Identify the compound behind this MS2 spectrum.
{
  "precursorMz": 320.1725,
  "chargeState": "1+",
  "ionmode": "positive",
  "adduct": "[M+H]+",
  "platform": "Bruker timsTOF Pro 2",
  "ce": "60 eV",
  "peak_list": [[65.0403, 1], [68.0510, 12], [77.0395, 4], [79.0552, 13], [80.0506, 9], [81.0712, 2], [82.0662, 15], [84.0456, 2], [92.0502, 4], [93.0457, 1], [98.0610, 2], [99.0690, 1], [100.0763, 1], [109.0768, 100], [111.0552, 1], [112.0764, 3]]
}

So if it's [M+H]+, the molecule itself is 320.1725 - 1.0073 = 319.1652 Da.
Within 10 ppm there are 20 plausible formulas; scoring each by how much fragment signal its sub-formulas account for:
C12H22FN5O4 -1.1 ppm, 100%
C15H21N5O3 +2.5 ppm, 100%
C13H26N3O4P -2.7 ppm, 100%
Candidate C15H21N5O3 preferred (+2.5 ppm, RDBE 8); candidates such as C12H22FN5O4 achieve the same coverage only with more heteroatom kinds.
Interpreting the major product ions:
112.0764 C6H10NO+, loss of C9H12N4O2
109.0768 C6H9N2+, loss of C9H13N3O3
92.0502 C6H6N+, loss of C9H16N4O3
82.0662 C5H8N+, loss of C10H14N4O3
80.0506 C5H6N+, loss of C10H16N4O3
68.0510 C4H6N+, loss of C11H16N4O3
Fragment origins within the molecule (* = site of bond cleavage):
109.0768 *Cn1nc(C)cc1C
Answer: C15H21N5O3, n1c(C)cc(C)n1CC(=O)N1CCOC(C)C1c1nc(C)no1
